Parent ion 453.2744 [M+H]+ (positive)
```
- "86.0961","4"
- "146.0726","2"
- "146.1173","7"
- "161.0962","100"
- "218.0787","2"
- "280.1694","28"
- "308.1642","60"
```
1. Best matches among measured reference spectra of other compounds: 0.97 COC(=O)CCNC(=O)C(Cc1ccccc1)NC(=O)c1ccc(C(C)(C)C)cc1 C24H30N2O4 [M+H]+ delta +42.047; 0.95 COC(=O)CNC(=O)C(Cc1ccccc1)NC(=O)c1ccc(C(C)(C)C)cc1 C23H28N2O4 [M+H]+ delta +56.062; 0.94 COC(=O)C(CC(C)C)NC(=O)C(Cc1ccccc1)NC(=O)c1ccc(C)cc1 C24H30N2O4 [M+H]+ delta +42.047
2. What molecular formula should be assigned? C27H36N2O4
3. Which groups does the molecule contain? ester; amide; methoxy; benzene ring
4. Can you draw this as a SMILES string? COC(=O)C(CC(C)C)NC(=O)C(Cc1ccccc1)NC(=O)c1ccc(C(C)(C)C)cc1
5. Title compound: methyl N-((4-tert-butylphenyl)carbonyl)phenylalanylleucinate
6. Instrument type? Orbitrap ID-X
7. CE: merged NCE 15/20/60
